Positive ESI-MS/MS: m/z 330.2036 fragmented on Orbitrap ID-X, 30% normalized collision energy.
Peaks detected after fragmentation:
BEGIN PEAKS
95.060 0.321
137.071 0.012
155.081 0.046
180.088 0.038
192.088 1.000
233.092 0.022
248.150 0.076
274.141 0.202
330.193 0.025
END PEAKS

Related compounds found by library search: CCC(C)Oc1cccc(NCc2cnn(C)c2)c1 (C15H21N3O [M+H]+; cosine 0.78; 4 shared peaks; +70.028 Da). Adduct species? [M+H]+. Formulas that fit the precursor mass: C16H23N7O (-0.3 ppm), C21H25F2N (+2.5 ppm), C11H23F4N7 (+3.7 ppm), C13H24FN7O2 (-3.7 ppm), C15H27N3O5 (+3.8 ppm); 10 CHNOPSFCl formulas within 5 ppm. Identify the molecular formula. C16H23N7O. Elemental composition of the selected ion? C16H24N7O+. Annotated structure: COc1nc(N(C)Cc2cnn(C)c2)nc2c1cnn2C(C)(C)C.
